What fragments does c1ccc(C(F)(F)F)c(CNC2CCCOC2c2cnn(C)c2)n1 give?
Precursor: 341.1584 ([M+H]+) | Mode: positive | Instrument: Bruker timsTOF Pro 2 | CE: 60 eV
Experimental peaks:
mz,intensity
68.0505,21
82.0661,51
83.0612,28
95.0610,999
109.0405,34
109.0766,168
121.0767,22
123.0558,46
137.0716,122
148.0381,27
165.1033,41
